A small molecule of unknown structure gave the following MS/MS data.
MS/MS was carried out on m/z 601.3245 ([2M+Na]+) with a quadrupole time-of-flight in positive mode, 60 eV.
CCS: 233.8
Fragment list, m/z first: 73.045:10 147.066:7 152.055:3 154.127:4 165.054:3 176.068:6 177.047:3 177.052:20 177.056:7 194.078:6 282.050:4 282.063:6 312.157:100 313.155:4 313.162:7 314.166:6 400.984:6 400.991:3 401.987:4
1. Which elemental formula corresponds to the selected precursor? C34H46N2NaO6+
2. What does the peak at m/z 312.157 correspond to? C17H23NNaO3+
3. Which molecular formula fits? C17H23NO3
4. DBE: 7
5. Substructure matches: carboxylic acid; amide; benzene ring
6. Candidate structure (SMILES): Cc1ccccc1C(C)NC(=O)C1CCCC(C(=O)O)C1
